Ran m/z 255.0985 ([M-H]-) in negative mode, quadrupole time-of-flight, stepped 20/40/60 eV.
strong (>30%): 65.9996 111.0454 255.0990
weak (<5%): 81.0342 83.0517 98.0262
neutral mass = 256.1059
formula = C11H16N2O5
smiles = COc1cc(C(=O)NC2(CCO)CCOC2)on1
name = N-[3-(2-hydroxyethyl)oxolan-3-yl]-3-methoxy-1,2-oxazole-5-carboxamide
